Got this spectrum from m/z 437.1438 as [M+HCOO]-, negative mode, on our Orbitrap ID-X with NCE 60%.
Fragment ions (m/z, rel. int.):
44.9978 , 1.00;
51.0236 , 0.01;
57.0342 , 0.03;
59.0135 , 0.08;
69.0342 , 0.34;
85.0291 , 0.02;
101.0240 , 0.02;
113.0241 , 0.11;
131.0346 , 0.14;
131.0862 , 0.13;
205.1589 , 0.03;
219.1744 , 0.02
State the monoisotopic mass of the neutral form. 392.1471. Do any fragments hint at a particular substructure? 59.0135 = acetate or sugar cross-ring ion. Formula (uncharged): C20H24O8. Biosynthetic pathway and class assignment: Terpenoids / Sesquiterpenoids / Elemane sesquiterpenoids. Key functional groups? ester, lactone, alcohol, methoxy. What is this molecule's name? Vernodalol. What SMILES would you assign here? C=CC12COC(=O)C(=C)C1C(O)C(C(=C)C(=O)OC)C(OC(=O)C(=C)CO)C2.
